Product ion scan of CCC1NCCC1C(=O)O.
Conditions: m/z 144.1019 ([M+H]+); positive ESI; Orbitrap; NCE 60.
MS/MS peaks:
strong (>30%): 41.038 43.018 45.033 55.054 58.065 69.033
medium (5-30%): 42.034 56.049 68.049 70.065 79.054 87.044 98.096
weak (<5%): 53.038 81.070 126.091
